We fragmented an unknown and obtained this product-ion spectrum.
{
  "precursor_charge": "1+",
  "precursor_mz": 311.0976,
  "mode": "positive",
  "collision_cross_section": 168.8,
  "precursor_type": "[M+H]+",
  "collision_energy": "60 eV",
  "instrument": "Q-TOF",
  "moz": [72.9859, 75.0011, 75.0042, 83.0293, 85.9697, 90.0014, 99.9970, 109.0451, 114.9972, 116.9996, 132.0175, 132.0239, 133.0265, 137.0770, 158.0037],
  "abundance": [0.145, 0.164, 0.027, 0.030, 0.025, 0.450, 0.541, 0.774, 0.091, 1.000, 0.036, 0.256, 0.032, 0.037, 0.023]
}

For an [M+H]+ ion, the uncharged species has mass 311.0976 - 1.0073 = 310.0903 Da.
Searched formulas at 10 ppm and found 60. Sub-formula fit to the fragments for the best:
C13H15FN4O2S +1.1 ppm, 99%
C10H16F2N4O3S -2.6 ppm, 97%
C11H20FN2O3PS -4.2 ppm, 91%
C14H16FN2O3P +6.7 ppm, 94%
C13H15FN4O2S accounts for the largest share of fragment intensity and is selected (+1.1 ppm, RDBE 8).
Major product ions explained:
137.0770 C9H10F+, loss of C4H6N4O2S
109.0451 C7H6F+, loss of C6H10N4O2S; fluorobenzyl
99.9970 C2H2N3S+, loss of C11H14FNO2
75.0011 CH3N2S+, loss of C12H13FN2O2
72.9859 CHN2S+, loss of C12H15FN2O2
The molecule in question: 1-[2-(3-fluorophenyl)propan-2-yl]-3-(5-methoxy-1,3,4-thiadiazol-2-yl)urea (C13H15FN4O2S), SMILES COc1nnc(NC(=O)NC(C)(C)c2cccc(F)c2)s1.
